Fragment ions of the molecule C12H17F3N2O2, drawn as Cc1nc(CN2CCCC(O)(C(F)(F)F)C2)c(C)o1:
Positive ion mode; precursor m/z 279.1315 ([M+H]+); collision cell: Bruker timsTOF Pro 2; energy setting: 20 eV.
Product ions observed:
- intense: 110.0604 [C6H8NO+]
- moderate: 170.0792 [C6H11F3NO+], 279.1317 [C12H18F3N2O2+]
